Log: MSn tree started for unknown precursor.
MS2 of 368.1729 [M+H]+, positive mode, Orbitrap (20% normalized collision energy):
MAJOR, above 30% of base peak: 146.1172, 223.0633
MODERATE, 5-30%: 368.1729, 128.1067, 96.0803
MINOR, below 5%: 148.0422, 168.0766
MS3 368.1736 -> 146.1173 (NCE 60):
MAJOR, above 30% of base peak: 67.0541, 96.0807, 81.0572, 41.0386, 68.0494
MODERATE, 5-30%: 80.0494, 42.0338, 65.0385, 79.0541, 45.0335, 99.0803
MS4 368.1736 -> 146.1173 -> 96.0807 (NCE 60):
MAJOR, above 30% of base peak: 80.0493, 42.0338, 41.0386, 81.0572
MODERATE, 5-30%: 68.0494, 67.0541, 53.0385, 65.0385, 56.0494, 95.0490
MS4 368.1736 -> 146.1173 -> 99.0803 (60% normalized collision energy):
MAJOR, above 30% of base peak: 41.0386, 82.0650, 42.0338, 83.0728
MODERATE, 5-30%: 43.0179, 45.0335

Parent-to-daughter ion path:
C18H27ClN3O3+ -(C11H11ClN2O)-> C7H16NO2+ -(CH6O2)-> C6H10N+
C18H27ClN3O3+ -(C11H11ClN2O)-> C7H16NO2+ -(CH5NO)-> C6H11O+
Formula	C18H26ClN3O3
Smiles	COCC1(O)CCN(C(=O)NC2CCN(c3cccc(Cl)c3)C2)CC1
